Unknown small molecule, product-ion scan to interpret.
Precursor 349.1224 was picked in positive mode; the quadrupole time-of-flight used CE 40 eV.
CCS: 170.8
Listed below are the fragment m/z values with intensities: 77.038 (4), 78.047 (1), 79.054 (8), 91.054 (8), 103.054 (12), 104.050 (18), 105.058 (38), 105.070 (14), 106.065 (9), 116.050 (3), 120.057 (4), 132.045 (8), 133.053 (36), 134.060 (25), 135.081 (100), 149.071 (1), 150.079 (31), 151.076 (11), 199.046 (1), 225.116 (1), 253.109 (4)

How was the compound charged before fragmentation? [M+H]+
From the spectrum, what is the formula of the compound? C17H20N2O4S
Suggested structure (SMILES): COc1cc(C)c(S(=O)(=O)N(C)c2ccccc2C(N)=O)c(C)c1
